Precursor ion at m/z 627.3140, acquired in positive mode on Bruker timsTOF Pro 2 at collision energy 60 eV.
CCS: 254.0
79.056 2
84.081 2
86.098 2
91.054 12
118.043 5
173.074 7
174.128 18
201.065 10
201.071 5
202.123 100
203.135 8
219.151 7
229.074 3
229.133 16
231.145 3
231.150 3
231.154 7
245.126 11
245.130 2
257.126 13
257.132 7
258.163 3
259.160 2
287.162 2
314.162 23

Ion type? [2M+H]+. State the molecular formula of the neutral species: C16H19N5O2. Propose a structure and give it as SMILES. c1cc(CNC(=O)c2c[nH]nn2)ccc1C(=O)N1CCCCC1. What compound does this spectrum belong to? N-{[4-(piperidine-1-carbonyl)phenyl]methyl}-1H-1,2,3-triazole-4-carboxamide.
